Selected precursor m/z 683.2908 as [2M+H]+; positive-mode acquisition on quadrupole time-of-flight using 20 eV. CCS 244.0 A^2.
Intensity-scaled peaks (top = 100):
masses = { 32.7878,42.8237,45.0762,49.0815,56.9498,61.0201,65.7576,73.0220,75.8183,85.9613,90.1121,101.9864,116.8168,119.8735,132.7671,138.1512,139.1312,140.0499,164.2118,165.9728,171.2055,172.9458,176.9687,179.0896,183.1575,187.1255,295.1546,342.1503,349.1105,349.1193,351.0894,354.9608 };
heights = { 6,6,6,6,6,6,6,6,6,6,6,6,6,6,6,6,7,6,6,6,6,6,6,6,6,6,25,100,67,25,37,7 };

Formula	C20H20FNO3
Fragments	342.1503 C20H21FNO3+
Smiles	O=C(O)Cc1cccc(C(=O)NC2(Cc3cccc(F)c3)CCC2)c1
